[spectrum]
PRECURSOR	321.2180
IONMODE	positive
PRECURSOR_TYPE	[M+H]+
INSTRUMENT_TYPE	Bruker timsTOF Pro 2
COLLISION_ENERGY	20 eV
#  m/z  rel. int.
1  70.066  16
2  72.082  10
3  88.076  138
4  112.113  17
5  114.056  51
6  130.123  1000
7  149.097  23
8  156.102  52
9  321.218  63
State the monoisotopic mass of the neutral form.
320.2100
Candidate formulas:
C18H28N2O3 (+2.3 ppm), C16H33O4P (-2.9 ppm), C16H25FN6 (-5.5 ppm), C12H29N6O2P (+5.5 ppm), C16H27F3N2O (+9.9 ppm); 15 CHNOPSFCl formulas within 10 ppm
Top-ranked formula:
C18H28N2O3
Q: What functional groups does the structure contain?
urea, benzene ring
Can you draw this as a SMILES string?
C(=O)(NCCc1ccc(OCC)cc1)N1CCC(C)OC(C)C1
